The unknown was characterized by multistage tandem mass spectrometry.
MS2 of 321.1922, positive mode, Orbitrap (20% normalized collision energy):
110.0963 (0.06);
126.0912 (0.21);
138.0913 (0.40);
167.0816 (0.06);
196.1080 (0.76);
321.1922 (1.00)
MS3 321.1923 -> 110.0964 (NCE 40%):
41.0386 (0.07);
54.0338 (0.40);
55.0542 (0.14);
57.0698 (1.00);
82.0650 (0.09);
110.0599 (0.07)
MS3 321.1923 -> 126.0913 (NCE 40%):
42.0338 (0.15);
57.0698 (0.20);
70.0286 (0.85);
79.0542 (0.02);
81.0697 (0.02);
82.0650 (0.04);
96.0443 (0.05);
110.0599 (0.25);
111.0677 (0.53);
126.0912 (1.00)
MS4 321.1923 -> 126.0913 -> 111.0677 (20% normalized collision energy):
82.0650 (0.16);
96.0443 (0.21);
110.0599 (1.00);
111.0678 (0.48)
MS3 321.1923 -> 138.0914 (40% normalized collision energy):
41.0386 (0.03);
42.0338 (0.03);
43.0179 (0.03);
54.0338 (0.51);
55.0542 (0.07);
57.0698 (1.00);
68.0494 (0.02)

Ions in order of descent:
C16H25N4O3+ -(C9H13N3O3)-> C7H12N+
C16H25N4O3+ -(C9H13N3O2)-> C7H12NO+ -(CH3)-> C6H9NO+
C16H25N4O3+ -(C8H13N3O2)-> C8H12NO+
ADDUCT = [M+H]+
FORMULA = C16H24N4O3
SMILES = CCN1C(=O)C2CN(Cc3nc(C(C)(C)C)co3)CCN2C1=O
